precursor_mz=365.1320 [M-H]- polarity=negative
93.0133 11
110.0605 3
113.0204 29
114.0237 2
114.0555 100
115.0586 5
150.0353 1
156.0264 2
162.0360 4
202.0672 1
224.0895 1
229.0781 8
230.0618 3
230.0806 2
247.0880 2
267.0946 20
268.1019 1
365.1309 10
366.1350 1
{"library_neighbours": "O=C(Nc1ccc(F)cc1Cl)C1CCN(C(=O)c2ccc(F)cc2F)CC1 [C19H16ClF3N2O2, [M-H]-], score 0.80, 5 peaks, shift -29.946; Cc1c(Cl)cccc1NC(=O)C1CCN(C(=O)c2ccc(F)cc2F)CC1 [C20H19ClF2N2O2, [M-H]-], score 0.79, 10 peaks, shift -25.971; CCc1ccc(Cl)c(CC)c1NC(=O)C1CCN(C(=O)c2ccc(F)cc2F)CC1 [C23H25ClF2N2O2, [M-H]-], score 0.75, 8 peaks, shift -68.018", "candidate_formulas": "C18H20F2N2O4 (+0.4 ppm), C18H26ClF3S (-0.8 ppm), C13H23F5N2O2S (-2.1 ppm); 92 CHNOPSFCl formulas within 10 ppm", "formula": "C18H20F2N2O4", "smiles": "O=C(NCC1(C(=O)O)CC1)C1CCN(C(=O)c2ccc(F)cc2F)CC1", "instrument": "Bruker timsTOF Pro 2", "collision_energy": "40 eV", "ccs": "193.8"}
